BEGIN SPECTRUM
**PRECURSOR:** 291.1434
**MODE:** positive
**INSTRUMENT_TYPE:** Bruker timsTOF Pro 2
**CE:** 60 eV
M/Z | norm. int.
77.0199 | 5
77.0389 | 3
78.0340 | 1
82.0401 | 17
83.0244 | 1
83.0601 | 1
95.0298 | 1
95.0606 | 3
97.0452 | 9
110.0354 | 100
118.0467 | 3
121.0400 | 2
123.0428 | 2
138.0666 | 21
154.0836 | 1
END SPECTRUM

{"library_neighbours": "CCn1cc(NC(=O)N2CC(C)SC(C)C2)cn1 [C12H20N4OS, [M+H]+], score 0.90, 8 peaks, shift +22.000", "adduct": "[M+H]+", "neutral_mass": "290.1354", "candidate_formulas": "C12H17F3N4O (+2.3 ppm), C11H22ClF3N2O (-4.0 ppm), C10H22N6S2 (+4.8 ppm); 20 CHNOPSFCl formulas within 10 ppm", "formula": "C12H17F3N4O", "precursor_ion": "C12H18F3N4O+", "fragments": "138.0666 C6H8N3O+; 110.0354 C4H4N3O+; 82.0401 C3H4N3+", "smiles": "CCn1cc(NC(=O)N2CCC(C(F)(F)F)CC2)cn1", "name": "N-(1-ethyl-1H-pyrazol-4-yl)-4-(trifluoromethyl)piperidine-1-carboxamide"}
